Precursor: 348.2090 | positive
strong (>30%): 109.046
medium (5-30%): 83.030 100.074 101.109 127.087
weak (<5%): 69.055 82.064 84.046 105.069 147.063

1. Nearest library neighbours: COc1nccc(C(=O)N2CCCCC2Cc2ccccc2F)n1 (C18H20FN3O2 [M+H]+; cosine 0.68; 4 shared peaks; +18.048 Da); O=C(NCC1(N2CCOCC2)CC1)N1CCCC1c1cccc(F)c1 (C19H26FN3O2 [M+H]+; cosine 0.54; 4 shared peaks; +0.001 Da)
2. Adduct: [M+H]+
3. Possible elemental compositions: C19H26FN3O2 (+2.4 ppm), C13H28F3N3O4 (-4.2 ppm), C14H24F3N7 (-8.1 ppm), C24H26FN (-9.2 ppm), C18H34ClNOS (-9.3 ppm); 28 CHNOPSFCl formulas within 10 ppm
4. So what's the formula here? C19H26FN3O2
5. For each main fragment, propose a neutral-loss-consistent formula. 127.087 C6H11N2O+; 109.046 C7H6F+; 101.109 C5H13N2+
6. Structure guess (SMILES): CC(=O)N1CCCN(C(=O)NC(c2ccc(F)cc2)C2CCC2)CC1
7. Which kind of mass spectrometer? Bruker timsTOF Pro 2
8. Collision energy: 60 eV
9. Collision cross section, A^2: 176.9
